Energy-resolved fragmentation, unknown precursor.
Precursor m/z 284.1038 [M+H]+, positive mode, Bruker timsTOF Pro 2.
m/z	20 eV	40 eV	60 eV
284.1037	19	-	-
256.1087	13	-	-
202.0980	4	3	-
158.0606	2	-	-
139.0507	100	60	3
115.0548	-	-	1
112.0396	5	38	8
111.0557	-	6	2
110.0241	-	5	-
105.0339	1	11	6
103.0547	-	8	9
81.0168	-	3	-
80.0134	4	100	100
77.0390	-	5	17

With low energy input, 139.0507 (C6H7N2O2+) is the prominent product ion; with high energy input, 80.0134 (C4H2NO+) is.
Empirical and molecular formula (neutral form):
C15H13N3O3
Top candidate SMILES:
COc1ccc(=O)n(Cc2cc(-c3ccccc3)on2)n1
Compound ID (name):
6-methoxy-2-[(5-phenyl-1,2-oxazol-3-yl)methyl]-2,3-dihydropyridazin-3-one
